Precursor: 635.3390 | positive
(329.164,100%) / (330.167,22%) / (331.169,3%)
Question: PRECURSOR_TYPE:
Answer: [2M+Na]+
Question: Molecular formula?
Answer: C17H23FN2O2
Question: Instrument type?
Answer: Bruker timsTOF Pro 2
Question: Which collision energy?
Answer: 20/40/60 eV combined
Question: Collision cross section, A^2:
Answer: 248.7
